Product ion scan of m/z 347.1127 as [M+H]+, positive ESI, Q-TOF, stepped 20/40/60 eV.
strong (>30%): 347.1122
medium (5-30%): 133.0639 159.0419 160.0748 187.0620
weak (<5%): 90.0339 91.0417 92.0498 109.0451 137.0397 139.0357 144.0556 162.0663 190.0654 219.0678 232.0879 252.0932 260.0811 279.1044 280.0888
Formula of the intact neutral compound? C17H13F3N4O. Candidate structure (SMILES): O=C(Cc1ccccc1C(F)(F)F)Nc1cccc(-n2cnnc2)c1. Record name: N-[3-(4H-1,2,4-triazol-4-yl)phenyl]-2-[2-(trifluoromethyl)phenyl]acetamide.
